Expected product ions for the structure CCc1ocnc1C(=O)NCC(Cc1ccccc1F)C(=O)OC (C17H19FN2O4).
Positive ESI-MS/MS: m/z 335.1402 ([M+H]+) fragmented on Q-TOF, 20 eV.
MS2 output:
strong (>30%): 153.066 163.056 303.114
medium (5-30%): 124.040 135.061
weak (<5%): 141.066 275.120 335.142
CCS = 173.4
